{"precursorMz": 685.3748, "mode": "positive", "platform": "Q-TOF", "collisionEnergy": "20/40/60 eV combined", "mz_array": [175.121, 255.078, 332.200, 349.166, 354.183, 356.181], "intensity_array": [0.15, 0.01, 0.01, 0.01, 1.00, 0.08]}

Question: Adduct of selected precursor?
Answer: [2M+Na]+
Question: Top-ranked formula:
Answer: C15H29N3O3S
Question: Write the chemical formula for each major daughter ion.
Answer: 175.121 C9H16N2Na+
Question: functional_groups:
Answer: amide; sulfonamide; piperidine
Question: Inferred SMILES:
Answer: C1(CC(=O)NCCNS(=O)(=O)N2CCCC(C)C2)CCCC1
